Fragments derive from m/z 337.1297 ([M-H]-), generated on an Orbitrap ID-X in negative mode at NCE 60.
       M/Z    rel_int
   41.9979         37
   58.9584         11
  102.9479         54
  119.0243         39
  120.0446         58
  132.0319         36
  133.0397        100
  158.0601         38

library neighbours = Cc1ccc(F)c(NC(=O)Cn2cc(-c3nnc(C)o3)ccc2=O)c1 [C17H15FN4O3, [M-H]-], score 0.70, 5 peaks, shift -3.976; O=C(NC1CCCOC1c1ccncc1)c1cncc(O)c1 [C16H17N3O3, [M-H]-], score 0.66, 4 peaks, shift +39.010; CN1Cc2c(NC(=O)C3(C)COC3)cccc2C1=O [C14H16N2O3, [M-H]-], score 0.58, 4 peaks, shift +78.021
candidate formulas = C13H27ClN4S2 (+1.2 ppm), C18H26O2S2 (-1.3 ppm), C16H20F2N4S (-2.1 ppm), C18H18N4O3 (-2.7 ppm); 28 CHNOPSFCl formulas within 5 ppm
formula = C18H18N4O3
fragments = 133.0397 C7H5N2O-; 120.0446 C7H6NO-; 119.0243 C6H3N2O-
rdbe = 12
smiles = C(C)c1nnc(-c2ccc(=O)n(CC(=O)Nc3ccc(C)cc3)c2)o1
name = 2-[5-(5-ETHYL-1,3,4-OXADIAZOL-2-YL)-2-OXO-1,2-DIHYDROPYRIDIN-1-YL]-N-(4-METHYLPHENYL)ACETAMIDE
